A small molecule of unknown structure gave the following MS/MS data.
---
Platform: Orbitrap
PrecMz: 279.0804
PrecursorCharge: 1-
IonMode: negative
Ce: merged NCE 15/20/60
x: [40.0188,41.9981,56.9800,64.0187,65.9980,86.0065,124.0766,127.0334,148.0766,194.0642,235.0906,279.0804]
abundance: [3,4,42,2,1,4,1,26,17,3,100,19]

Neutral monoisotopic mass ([M-H]-): 279.0804 + 1.0073 = 280.0877 Da
17 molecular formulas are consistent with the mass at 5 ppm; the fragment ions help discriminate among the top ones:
C11H18FO5P +0.3 ppm, 49%
C12H18ClFO4 -0.3 ppm, 49%
C13H16N2O3S -1.7 ppm, 97%
C7H15F3N2O6 -1.9 ppm, 49%
C7H17N6O2PS +1.9 ppm, 47%
For C13H16N2O3S, m/z 86.0065 corresponds to C3H4NS-; C11H18FO5P offers no such fragment.
Going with C13H16N2O3S here - most fragments fit it, -1.7 ppm off, RDBE 7.
What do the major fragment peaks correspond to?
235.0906 C12H15N2OS-, loss of carbon dioxide (CO2)
194.0642 C10H12NOS-, loss of C3H3NO2
127.0334 C5H7N2S-, loss of C8H8O3
86.0065 C3H4NS-, loss of C10H11NO3
41.9981 CNO-, loss of C12H15NO2S; cyanate
Fragment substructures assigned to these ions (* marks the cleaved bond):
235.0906 *c1csc(CCNC(=O)C2CC=CCC2)n1
127.0334 *NCCc1nc(*)cs1
86.0065 *c1csc(*)n1
Note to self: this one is O=C(O)c1csc(CCNC(=O)C2CC=CCC2)n1, C13H16N2O3S.
